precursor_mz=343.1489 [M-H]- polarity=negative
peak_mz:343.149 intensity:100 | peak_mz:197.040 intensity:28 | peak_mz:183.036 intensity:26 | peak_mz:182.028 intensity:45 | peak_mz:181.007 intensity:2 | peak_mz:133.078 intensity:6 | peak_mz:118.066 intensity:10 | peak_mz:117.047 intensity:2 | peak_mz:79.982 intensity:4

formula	C19H24N2O2S
rdbe	9
smiles	CC(c1cccc(S(N)(=O)=O)c1)N(C)Cc1ccccc1C1CC1
name	3-(1-{[(2-cyclopropylphenyl)methyl](methyl)amino}ethyl)benzene-1-sulfonamide
instrument	Bruker timsTOF Pro 2
collision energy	stepped 20/40/60 eV
ccs	184.9
